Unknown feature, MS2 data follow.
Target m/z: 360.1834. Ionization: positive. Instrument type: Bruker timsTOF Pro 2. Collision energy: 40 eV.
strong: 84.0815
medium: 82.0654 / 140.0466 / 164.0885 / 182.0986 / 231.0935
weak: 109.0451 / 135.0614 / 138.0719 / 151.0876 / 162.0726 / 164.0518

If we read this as [M+H]+, the neutral should be 360.1834 - 1.0073 = 359.1761 Da.
Formula: C18H22FN5O2, +1.0 ppm, RDBE 10 (one of 51 candidates at 10 ppm).
Breaking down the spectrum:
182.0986 C10H13FNO+, loss of C8H10N4O
164.0885 C10H11FN+, loss of C8H12N4O2
162.0726 C10H9FN+, loss of C8H14N4O2
135.0614 C9H8F+, loss of C9H15N5O2
109.0451 C7H6F+, loss of C11H17N5O2; fluorobenzyl
84.0815 C5H10N+, loss of C13H13FN4O2; tetrahydropyridinium (piperidine type)
82.0654 C5H8N+, loss of C13H15FN4O2
Fragments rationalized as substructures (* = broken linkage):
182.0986 *N1CCOC(c2ccccc2F)C1
109.0451 *C(*)c1ccccc1F
84.0815 *C1CCNCC1
82.0654 *C1CCNCC1
Solution: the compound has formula C18H22FN5O2 and SMILES C(=O)(c1cn(C2CCNCC2)nn1)N1CCOC(c2ccccc2F)C1.
Record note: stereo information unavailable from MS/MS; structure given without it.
